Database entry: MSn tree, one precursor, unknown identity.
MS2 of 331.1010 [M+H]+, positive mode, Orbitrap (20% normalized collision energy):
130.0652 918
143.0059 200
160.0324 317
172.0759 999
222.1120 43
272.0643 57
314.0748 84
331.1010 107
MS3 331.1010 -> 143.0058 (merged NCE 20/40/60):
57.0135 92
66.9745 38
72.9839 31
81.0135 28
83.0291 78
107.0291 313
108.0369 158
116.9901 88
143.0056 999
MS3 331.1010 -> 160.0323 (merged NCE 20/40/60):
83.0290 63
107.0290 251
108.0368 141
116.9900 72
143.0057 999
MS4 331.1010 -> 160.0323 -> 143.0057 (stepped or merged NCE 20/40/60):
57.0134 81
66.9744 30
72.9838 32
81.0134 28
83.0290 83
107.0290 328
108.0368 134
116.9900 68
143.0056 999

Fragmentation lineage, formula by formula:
C18H17ClFN2O+ -(C11H12N2O)-> C7H5ClF+
C18H17ClFN2O+ -(C11H9NO)-> C7H8ClFN+ -(H3N)-> C7H5ClF+
1. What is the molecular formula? C18H16ClFN2O
2. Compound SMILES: O=C(CCc1ccc2[nH]ccc2c1)NCc1ccc(F)c(Cl)c1
3. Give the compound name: N-[(3-CHLORO-4-FLUOROPHENYL)METHYL]-3-(1H-INDOL-5-YL)PROPANAMIDE
